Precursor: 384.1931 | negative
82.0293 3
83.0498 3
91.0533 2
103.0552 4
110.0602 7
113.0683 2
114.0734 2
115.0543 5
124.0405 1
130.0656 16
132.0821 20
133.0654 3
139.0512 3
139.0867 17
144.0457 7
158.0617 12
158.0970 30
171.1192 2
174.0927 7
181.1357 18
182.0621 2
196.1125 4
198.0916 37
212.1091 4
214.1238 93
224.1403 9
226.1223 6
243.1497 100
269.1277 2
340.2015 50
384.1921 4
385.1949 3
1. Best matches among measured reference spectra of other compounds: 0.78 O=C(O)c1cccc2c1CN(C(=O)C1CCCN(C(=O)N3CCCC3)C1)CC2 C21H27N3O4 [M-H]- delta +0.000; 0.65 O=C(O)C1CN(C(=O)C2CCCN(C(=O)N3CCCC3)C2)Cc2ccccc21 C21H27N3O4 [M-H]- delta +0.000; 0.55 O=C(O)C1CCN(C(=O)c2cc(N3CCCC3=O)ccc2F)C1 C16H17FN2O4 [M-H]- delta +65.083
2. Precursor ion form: [M-H]-
3. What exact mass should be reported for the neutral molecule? 385.2002
4. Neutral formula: C21H27N3O4
5. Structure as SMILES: O=C(O)c1cccc2c1CCN(C(=O)C1CCCN(C(=O)N3CCCC3)C1)C2
6. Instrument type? Bruker timsTOF Pro 2
7. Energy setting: 40 eV
8. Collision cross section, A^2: 216.3
